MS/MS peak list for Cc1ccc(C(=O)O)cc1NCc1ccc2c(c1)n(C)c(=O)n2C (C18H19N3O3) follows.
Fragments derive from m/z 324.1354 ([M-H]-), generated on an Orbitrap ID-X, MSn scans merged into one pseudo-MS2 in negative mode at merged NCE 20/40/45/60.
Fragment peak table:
```text
324.136 | 100
280.146 | 13
161.071 | 16
149.048 | 10
135.092 | 48
131.061 | 69
120.069 | 21
116.050 | 7
```
